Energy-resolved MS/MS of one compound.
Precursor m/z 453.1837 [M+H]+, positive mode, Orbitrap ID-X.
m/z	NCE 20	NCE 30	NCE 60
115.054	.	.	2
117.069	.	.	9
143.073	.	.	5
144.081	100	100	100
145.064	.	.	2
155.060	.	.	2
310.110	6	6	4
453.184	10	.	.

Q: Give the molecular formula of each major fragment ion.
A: 144.081 C10H10N+
Q: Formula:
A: C26H21FN6O
Q: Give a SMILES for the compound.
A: CCc1nn2c(nnc3c(=O)n(CCc4c[nH]c5ccccc45)ccc32)c1-c1ccc(F)cc1
